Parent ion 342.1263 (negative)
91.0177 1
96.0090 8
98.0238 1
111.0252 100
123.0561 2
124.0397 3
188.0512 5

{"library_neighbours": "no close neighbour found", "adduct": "[M-H]-", "candidate_formulas": "C18H18FN3O3 (+1.0 ppm), C10H17N9O5 (-4.9 ppm), C14H27Cl2NO4 (+5.4 ppm); 57 CHNOPSFCl formulas within 10 ppm", "formula": "C18H18FN3O3", "fragments": "188.0512 C11H7FNO-; 111.0252 C6H4FO-; 96.0090 C4H2NO2-", "smiles": "CN1CC(C(=O)NCc2ccnc(Oc3ccc(F)cc3)c2)CC1=O", "instrument": "Bruker timsTOF Pro 2", "collision_energy": "60 eV", "ccs": "189.1"}
